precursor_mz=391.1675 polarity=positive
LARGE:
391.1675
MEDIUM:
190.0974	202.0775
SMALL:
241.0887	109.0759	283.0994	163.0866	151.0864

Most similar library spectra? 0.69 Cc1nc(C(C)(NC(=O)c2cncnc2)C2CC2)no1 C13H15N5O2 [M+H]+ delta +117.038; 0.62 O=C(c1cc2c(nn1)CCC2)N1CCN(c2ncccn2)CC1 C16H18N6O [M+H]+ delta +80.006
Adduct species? [M+H]+
Elemental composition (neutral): C21H19FN6O
What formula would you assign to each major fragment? 241.0887 C13H10FN4+
functional_groups: amide; benzene ring; pyridine; imidazole; aryl fluoride
Connectivity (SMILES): O=C(CCNc1c(-c2ccc(F)cc2)nc2cnccn12)NCc1ccccn1
Exam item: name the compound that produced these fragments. 3-{[2-(4-FLUOROPHENYL)IMIDAZO[1,2-A]PYRAZIN-3-YL]AMINO}-N-[(PYRIDIN-2-YL)METHYL]PROPANAMIDE
Which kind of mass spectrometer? Orbitrap ID-X
Collision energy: 20% (normalized)
